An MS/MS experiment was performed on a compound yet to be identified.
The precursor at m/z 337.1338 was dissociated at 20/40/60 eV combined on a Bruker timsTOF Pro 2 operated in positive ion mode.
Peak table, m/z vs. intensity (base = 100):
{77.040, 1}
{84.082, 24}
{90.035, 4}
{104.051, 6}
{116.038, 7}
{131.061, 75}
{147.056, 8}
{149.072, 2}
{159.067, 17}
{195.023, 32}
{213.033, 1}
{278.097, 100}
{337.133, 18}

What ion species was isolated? [M+H]+
Determine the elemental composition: C15H20N4O3S
Proposed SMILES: CNC(=O)C1CCCCN1S(=O)(=O)c1ccc2c(c1)ncn2C
